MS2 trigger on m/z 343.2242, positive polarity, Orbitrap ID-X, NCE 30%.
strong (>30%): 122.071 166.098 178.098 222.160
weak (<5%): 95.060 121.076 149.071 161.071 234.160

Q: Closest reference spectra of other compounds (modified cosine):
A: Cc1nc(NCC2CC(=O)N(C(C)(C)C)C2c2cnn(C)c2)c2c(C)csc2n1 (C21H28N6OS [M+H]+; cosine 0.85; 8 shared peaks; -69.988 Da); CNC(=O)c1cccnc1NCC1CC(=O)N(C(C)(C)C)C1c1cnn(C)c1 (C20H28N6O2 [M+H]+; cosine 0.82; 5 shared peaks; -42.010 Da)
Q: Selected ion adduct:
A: [M+H]+
Q: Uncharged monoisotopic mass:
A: 342.2168
Q: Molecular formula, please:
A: C18H26N6O
Q: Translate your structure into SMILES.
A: n1cc(C)cnc1NCC1CC(=O)N(C(C)(C)C)C1c1cnn(C)c1
